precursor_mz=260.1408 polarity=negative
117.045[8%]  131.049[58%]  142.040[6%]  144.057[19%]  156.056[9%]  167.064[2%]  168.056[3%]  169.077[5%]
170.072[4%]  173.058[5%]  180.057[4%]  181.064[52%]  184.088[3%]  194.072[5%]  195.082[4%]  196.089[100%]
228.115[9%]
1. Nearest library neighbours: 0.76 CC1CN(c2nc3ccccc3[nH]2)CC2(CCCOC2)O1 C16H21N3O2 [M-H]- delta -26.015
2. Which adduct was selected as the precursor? [M-H]-
3. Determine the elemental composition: C14H19N3O2
4. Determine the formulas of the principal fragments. 228.115 C13H14N3O-; 196.089 C12H10N3-; 156.056 C9H6N3-; 144.057 C8H6N3-; 117.045 C7H5N2-
5. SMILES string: COCC1CC(OC)CN1c1nc2ccccc2[nH]1
6. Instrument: Bruker timsTOF Pro 2
7. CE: 40 eV
8. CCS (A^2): 165.2
